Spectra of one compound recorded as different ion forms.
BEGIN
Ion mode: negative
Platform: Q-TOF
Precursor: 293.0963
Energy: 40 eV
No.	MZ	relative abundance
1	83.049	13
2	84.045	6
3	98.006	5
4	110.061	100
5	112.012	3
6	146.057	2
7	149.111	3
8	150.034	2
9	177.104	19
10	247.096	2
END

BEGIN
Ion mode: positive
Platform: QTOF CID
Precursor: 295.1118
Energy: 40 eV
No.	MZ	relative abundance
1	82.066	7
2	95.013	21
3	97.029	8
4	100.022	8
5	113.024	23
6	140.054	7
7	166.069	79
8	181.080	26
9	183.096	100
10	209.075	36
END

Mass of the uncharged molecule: 294.1036 from 293.0963 as [M-H]-; 294.1045 from 295.1118 as [M+H]+.
What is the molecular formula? C14H18N2O3S. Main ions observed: from the [M+H]+ precursor, 209.075 C10H13N2OS+; 183.096 C9H15N2S+; 181.080 C9H13N2S+; 166.069 C9H12NS+; 113.024 C5H5O3+. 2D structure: Cc1csc(C2CCN(C(=O)C3(C(=O)O)CC3)CC2)n1.
